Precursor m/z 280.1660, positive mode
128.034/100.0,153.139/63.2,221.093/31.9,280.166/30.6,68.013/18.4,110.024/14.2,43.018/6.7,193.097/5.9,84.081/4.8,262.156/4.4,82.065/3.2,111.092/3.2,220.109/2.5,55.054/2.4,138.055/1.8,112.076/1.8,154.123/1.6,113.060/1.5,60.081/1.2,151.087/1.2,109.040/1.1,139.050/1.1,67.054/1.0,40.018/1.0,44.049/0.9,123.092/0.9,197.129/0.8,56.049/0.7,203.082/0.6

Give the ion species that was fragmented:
[M+H]+
Which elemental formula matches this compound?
C14H21N3O3
Q: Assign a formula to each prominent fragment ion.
262.156 C14H20N3O2+; 221.093 C11H13N2O3+; 193.097 C10H13N2O2+; 153.139 C9H17N2+; 110.024 C5H4NO2+; 84.081 C5H10N+; 68.013 C3H2NO+; 43.018 C2H3O+
Detected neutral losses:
H2O (water) to 262.156
Structure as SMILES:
CCCNC(=O)C1CCCN(C(=O)c2ncoc2C)C1
MS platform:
Orbitrap ID-X, MSn scans merged into one pseudo-MS2
Energy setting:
stepped or merged NCE 20/30/40/60
